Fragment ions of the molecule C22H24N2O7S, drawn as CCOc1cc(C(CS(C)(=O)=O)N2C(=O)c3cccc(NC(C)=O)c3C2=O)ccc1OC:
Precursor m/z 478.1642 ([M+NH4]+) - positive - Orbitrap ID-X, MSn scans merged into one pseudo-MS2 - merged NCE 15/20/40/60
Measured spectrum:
mz = [77.0385, 79.0541, 95.0490, 107.0491, 135.0440, 150.0675, 178.0988, 257.0843];
intensity = [9, 6, 11, 23, 64, 55, 100, 25];
ann = ["C6H5+", "C6H7+", "C6H7O+", "C7H7O+", "C8H7O2+", "C9H10O2+", "C11H14O2+", "C12H17O4S+"]
